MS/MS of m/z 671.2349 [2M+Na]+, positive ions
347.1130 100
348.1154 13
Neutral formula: C17H16N4O3. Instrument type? Bruker timsTOF Pro 2. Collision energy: stepped 20/40/60 eV. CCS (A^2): 251.9.
